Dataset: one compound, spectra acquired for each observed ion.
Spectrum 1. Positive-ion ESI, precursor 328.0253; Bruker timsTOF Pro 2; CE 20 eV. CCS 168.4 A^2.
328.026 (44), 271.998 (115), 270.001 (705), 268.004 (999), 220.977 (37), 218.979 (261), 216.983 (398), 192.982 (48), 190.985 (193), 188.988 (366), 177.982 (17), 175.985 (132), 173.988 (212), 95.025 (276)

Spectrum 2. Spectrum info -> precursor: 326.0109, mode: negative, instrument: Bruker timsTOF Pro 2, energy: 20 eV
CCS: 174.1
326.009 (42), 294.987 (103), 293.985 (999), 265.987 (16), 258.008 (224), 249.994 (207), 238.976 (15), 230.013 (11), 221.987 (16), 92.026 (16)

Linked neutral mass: 327.0180 from 328.0253 as [M+H]+; 327.0182 from 326.0109 as [M-H]-
Formula: C13H11Cl2N3O3
Fragments: from the [M-H]- precursor, 293.985 C12H6Cl2N3O2-; 258.008 C12H5ClN3O2-; 249.994 C11H6Cl2N3-
Smiles: COC(=O)C(NC(=O)c1cc[nH]n1)c1ccc(Cl)cc1Cl
Name: methyl 2-(2,4-dichlorophenyl)-2-[(1H-pyrazol-3-yl)formamido]acetate
